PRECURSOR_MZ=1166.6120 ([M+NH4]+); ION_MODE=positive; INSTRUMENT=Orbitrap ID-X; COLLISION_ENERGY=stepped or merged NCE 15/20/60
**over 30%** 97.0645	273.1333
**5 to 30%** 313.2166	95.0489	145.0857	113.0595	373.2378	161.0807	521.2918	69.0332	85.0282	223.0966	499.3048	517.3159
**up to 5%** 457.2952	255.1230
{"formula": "C59H88O22", "smiles": "COC1CC(OC2CCC3(C)C(=CCC4C3C(OC(C)=O)C(OC(=O)C=Cc3ccccc3)C3(C)C(C(C)O)CCC43O)C2)OC(C)C1OC1CC(OC)C(OC2OC(C)C(OC3OC(CO)C(O)C(O)C3O)C(OC)C2O)C(C)O1"}
